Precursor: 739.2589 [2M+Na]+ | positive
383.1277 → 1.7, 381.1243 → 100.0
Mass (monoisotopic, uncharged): 358.1351
Formula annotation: C19H22N2O3S
Can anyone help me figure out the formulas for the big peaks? 381.1243 C19H22N2NaO3S+
Instrument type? Bruker timsTOF Pro 2
CE: 20/40/60 eV combined
Collision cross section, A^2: 208.7
